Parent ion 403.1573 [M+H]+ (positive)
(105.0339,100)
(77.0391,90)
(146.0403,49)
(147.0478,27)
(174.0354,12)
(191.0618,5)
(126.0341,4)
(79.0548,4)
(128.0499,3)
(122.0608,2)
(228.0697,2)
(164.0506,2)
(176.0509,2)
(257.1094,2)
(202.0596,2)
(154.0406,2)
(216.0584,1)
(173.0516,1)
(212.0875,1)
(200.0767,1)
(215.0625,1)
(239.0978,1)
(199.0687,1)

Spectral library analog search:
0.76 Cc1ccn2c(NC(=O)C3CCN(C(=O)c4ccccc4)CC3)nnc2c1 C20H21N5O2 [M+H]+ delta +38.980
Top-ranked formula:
C23H19FN4O2
Precursor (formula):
C23H20FN4O2+
What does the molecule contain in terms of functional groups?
amide, benzene ring, pyridine, aryl fluoride
Top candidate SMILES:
c1(C2(NC(=O)c3ccccc3)CCCC2)noc(-c2cnc3c(F)cccc3c2)n1
MS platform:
Bruker timsTOF Pro 2
Which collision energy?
60 eV
CCS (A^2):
201.6
